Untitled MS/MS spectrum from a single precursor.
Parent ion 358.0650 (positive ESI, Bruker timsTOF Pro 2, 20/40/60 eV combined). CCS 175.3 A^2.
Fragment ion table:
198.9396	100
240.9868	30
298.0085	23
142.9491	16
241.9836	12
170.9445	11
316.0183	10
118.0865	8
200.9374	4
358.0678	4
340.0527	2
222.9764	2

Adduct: [M+H]+
Formula: C15H20BrNO4
Rdbe: 6
Groups: carboxylic acid, amide, benzene ring, aryl bromide
Smiles: CC(C)Oc1cc(Br)ccc1C(=O)NC(C)C(C)C(=O)O
